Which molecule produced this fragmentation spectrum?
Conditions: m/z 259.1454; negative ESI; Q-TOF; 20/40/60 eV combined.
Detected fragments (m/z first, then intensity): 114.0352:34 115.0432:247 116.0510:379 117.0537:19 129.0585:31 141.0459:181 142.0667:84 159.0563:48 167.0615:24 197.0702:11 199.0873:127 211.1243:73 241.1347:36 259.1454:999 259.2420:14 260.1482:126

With [M-H]- as the ion type, we get M = 259.1454 + 1.0073 = 260.1527.
How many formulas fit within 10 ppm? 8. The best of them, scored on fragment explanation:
C15H20N2O2 +0.8 ppm, 87%
C12H21FN2O3 -3.6 ppm, 8%
C10H21ClN6 +4.1 ppm, 3%
C10H20F4N2O +5.8 ppm, 12%
C8H17FN8O +6.7 ppm, 56%
Second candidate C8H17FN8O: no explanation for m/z 211.1243. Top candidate C15H20N2O2: C14H15N2-.
Preferred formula C15H20N2O2 -- +0.8 ppm, RDBE 7, strongest fragment support.
The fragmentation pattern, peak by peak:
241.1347 C15H17N2O-, loss of water (H2O)
211.1243 C14H15N2-, loss of CH4O2
199.0873 C12H11N2O-, loss of C3H8O
159.0563 C9H7N2O-, loss of C6H12O
141.0459 C9H5N2-, loss of C6H14O2
116.0510 C8H6N-, loss of C7H13NO2
115.0432 C8H5N-, loss of C7H14NO2
114.0352 C8H4N-, loss of C7H15NO2
Rough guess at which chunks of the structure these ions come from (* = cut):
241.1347 *CC(C)(NC(=O)c1ccc2[nH]ccc2c1)C(C)C
199.0873 *CC(*)(C)NC(=O)c1ccc2[nH]ccc2c1
159.0563 *NC(=O)c1ccc2[nH]ccc2c1
116.0510 *c1ccc2[nH]ccc2c1
Assigned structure CC(C)C(C)(CO)NC(=O)c1ccc2[nH]ccc2c1; molecular formula C15H20N2O2.
